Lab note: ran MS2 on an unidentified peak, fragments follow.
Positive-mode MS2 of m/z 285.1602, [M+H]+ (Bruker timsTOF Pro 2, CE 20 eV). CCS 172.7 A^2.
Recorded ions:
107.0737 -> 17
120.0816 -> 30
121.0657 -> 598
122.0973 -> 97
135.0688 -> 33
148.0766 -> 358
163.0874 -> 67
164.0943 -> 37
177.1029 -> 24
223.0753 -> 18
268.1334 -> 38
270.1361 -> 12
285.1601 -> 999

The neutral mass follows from [M+H]+ as 285.1602 - 1.0073 = 284.1529 Da.
23 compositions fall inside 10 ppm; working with C17H20N2O2 (+1.6 ppm; RDBE 9).
Interpreting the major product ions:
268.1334 C17H18NO2+, loss of ammonia (H3N)
164.0943 C9H12N2O+, loss of C8H9O
163.0874 C9H11N2O+, loss of C8H10O
148.0766 C9H10NO+, loss of C8H11NO
135.0688 C8H9NO+, loss of C9H12NO
122.0973 C8H12N+, loss of C9H9NO2
121.0657 C8H9O+, loss of C9H12N2O
The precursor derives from 3-(dimethylamino)-N-[(3-methoxyphenyl)methyl]benzamide (C17H20N2O2), SMILES COc1cccc(CNC(=O)c2cccc(N(C)C)c2)c1.
